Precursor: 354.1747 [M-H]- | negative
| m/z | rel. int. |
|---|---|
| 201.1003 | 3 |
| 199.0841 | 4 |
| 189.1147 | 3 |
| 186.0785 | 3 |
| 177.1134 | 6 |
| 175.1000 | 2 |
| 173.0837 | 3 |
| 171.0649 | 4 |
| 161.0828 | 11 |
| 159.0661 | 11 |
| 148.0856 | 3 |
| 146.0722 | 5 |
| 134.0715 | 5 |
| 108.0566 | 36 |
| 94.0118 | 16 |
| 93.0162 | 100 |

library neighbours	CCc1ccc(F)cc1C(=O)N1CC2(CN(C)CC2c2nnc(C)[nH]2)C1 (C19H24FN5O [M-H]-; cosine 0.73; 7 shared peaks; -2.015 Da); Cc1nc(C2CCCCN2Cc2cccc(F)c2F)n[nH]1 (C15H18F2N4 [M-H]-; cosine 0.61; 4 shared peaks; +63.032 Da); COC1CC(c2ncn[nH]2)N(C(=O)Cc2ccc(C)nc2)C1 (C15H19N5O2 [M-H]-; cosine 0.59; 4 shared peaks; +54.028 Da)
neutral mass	355.1820
candidate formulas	C16H23F2N5O2 (0.0 ppm), C11H29N7O2S2 (-1.2 ppm), C17H27FN3O2P (-1.5 ppm), C11H24ClF2N9 (+2.4 ppm), C15H30FNO5S (-2.5 ppm); 39 CHNOPSFCl formulas within 10 ppm
formula	C16H23F2N5O2
fragments	161.0828 C8H9N4-, 159.0661 C8H7N4-, 108.0566 C5H6N3-, 94.0118 C2H2F2NO-, 93.0162 C3H3F2O-
smiles	Cc1nnc(C2CN(C)CC23CN(C(=O)C(F)(F)C2(O)CCC2)C3)[nH]1
instrument	Bruker timsTOF Pro 2
collision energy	60 eV
ccs	177.5
